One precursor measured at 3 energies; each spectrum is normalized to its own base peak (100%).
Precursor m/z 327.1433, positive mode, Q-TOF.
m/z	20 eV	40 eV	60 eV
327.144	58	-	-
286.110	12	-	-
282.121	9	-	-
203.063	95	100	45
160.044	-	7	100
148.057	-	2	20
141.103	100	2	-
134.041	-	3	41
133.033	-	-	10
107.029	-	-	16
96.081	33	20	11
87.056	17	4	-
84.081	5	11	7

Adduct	[M+H]+
Fragments	141.103 C7H13N2O+; 134.041 C8H5FN+; 96.081 C6H10N+; 87.056 C3H7N2O+; 84.081 C5H10N+
Formula	C15H17F3N4O
Smiles	C1CN(CC(N)=O)CCC1Nc1cc(C#N)ccc1C(F)(F)F
Name	2-(4-{[5-cyano-2-(trifluoromethyl)phenyl]amino}piperidin-1-yl)acetamide
